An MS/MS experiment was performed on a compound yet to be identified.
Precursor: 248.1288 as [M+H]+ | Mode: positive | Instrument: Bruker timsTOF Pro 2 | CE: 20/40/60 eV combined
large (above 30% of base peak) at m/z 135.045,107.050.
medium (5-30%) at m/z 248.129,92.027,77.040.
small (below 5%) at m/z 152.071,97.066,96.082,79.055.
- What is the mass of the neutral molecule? 247.1208
- Formula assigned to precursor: C14H18NO3+
- Assigned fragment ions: 135.045 C8H7O2+, 107.050 C7H7O+, 96.082 C6H10N+, 92.027 C6H4O+, 77.040 C6H5+
- Which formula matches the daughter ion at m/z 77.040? C6H5+
- Interpret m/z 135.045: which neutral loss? C6H11NO
- Which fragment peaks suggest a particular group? 135.045 = methylenedioxybenzyl or methoxybenzoyl, 77.040 = phenyl
- Anyone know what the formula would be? C14H17NO3
- DBE: 7
- Does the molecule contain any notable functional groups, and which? amide; methoxy; benzene ring
- Proposed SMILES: O=C(NC1CCOC1C=C)c1cccc(OC)c1
